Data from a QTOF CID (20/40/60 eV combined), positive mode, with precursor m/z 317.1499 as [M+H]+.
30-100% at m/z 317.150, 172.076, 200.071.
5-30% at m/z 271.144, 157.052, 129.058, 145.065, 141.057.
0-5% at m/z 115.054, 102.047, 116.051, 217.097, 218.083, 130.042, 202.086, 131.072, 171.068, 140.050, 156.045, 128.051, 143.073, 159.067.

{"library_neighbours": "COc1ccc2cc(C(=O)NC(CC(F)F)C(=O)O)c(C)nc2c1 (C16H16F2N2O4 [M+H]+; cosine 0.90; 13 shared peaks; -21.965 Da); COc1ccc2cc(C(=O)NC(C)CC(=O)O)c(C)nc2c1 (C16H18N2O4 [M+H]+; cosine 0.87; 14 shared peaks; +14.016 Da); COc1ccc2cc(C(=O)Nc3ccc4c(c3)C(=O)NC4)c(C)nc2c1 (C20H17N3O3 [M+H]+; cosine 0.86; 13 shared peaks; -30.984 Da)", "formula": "C17H20N2O4", "fragments": "271.144 C16H19N2O2+, 200.071 C12H10NO2+, 172.076 C11H10NO+, 157.052 C10H7NO+, 141.057 C10H7N+, 129.058 C9H7N+", "groups": "carboxylic acid, amide, methoxy, benzene ring, pyridine", "smiles": "COc1ccc2cc(C(=O)NC(C(=O)O)C(C)C)c(C)nc2c1"}
